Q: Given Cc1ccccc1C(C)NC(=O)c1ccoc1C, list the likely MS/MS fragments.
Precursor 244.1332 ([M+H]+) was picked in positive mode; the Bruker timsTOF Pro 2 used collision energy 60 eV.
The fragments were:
strong (>30%): 77.0387 91.0549 103.0549
medium (5-30%): 65.0383 104.0623 109.0291 115.0547 117.0702
CCS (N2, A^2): 154.7
